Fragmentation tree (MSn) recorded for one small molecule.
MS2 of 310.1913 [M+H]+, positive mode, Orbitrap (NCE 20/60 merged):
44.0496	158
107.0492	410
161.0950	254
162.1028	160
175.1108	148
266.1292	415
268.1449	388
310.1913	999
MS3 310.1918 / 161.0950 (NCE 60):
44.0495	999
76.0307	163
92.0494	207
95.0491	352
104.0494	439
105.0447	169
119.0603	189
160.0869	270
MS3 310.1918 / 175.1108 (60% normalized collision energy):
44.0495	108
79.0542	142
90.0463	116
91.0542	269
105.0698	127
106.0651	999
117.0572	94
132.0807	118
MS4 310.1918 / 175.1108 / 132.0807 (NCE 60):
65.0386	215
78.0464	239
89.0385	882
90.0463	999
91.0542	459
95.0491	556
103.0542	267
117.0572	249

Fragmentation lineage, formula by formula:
C19H24N3O+, minus C10H13O gives C9H11N3+
Molecular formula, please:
C19H23N3O
Is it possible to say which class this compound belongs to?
Benzene and substituted derivatives / Diphenylmethanes
Which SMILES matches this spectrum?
CC(C)Oc1ccc(Cc2ccc(NC3=NCCN3)cc2)cc1
